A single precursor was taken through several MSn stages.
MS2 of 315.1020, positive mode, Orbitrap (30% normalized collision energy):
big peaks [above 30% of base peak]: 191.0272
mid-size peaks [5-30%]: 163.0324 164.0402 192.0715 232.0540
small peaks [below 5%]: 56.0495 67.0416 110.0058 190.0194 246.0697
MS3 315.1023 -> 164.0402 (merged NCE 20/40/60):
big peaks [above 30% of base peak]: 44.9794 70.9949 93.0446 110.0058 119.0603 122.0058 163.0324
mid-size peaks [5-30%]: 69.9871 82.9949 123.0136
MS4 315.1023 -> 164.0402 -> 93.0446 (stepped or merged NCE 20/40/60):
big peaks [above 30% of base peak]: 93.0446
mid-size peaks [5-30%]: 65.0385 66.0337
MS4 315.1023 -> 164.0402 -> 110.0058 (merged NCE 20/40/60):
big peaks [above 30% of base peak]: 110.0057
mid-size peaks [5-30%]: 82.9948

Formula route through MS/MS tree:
C14H15N6OS+ -(C6H7N4O)-> C8H8N2S+ -(C3H3S)-> C5H5N2+
C14H15N6OS+ -(C6H7N4O)-> C8H8N2S+ -(C3H4N)-> C5H4NS+
Which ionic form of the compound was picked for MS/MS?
[M+H]+
Neutral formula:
C14H14N6OS
Structure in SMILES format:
Cc1nc(-n2cccc2)sc1C(=O)N1CC(n2ccnn2)C1
